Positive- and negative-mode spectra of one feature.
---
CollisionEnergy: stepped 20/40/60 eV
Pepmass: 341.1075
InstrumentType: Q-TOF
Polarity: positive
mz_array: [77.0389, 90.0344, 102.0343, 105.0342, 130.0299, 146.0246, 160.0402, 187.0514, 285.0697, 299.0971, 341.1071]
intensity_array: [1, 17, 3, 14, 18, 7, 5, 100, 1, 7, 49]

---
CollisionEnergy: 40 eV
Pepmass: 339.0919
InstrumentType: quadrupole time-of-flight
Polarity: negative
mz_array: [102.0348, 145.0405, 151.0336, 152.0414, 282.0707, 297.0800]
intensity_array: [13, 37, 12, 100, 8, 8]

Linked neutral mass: 340.1002 from 341.1075 as [M+H]+; 340.0992 from 339.0919 as [M-H]-
What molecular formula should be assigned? C17H16N4O2S
Top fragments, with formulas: from the [M+H]+ precursor, 299.0971 C15H15N4OS+; 187.0514 C10H7N2O2+; 130.0299 C8H4NO+; 105.0342 C7H5O+; 90.0344 C6H4N+
Compound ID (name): 2-(5-methyl-1,3,4-oxadiazol-2-yl)-N-(4,5,6,7-tetrahydro-1,3-benzothiazol-2-yl)benzamide
In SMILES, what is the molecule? Cc1nnc(-c2ccccc2C(=O)Nc2nc3c(s2)CCCC3)o1
